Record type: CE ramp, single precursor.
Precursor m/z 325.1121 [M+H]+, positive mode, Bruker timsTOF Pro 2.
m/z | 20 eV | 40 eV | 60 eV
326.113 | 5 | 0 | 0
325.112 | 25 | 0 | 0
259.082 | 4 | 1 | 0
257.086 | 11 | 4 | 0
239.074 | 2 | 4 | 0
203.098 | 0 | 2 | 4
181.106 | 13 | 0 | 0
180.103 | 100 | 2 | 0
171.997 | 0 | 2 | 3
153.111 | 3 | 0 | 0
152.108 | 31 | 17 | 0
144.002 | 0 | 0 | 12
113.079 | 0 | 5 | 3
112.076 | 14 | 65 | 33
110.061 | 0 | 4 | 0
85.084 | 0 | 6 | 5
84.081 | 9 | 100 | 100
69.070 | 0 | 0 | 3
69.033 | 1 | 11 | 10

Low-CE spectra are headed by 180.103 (C10H14NO2+); high-CE spectra are headed by 84.081 (C5H10N+).
Major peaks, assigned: 257.086 C12H15ClFN2O+; 180.103 C10H14NO2+; 144.002 C6H4ClFN+; 112.076 C6H10NO+; 84.081 C5H10N+; 69.033 C4H5O+
Give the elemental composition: C16H18ClFN2O2
SMILES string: O=C(Nc1ccc(Cl)c(F)c1)C1CCCN(C(=O)C2CC2)C1
